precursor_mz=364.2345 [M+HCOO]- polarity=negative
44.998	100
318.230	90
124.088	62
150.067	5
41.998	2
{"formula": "C17H29N5O", "precursor_ion": "C18H30N5O3-", "fragments": "318.230 C17H28N5O-; 150.067 C7H8N3O-; 124.088 C6H10N3-", "smiles": "C1CCCC1N1CCC(NC(=O)NCc2cc(CC)n[nH]2)CC1", "instrument": "Orbitrap ID-X", "collision_energy": "NCE 20"}
